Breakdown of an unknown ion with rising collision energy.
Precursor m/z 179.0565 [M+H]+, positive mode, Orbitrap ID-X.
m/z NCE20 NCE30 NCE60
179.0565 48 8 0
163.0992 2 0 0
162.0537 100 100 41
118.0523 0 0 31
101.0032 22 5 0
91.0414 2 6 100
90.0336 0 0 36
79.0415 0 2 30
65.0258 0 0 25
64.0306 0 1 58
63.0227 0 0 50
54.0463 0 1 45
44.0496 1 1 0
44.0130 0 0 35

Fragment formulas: 162.0537 C7H6N4O+. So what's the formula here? C7H6N4O2. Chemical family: Aminotriazines. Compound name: Tirapazamine. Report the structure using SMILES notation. Nc1n[n+]([O-])c2ccccc2[n+]1[O-].
